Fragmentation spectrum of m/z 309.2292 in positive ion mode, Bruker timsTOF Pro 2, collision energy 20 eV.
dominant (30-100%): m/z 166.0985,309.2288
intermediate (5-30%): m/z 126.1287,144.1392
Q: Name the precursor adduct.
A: [M+H]+
Q: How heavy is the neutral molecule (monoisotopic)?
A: 308.2212
Q: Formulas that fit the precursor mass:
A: C13H29FN4O3 (-1.4 ppm), C16H28N4O2 (+2.3 ppm), C15H32O6 (+6.6 ppm), C13H32N4O2S (-8.7 ppm), C11H26F2N8 (-9.5 ppm); 10 CHNOPSFCl formulas within 10 ppm
Q: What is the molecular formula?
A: C16H28N4O2
Q: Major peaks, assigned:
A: 166.0985 C8H12N3O+; 144.1392 C8H18NO+; 126.1287 C8H16N+
Q: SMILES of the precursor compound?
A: CCCc1cc(NC(=O)N2CC(C)(C)OC(C)(C)C2)n(C)n1
Q: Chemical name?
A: 2,2,6,6-tetramethyl-N-(1-methyl-3-propyl-1H-pyrazol-5-yl)morpholine-4-carboxamide
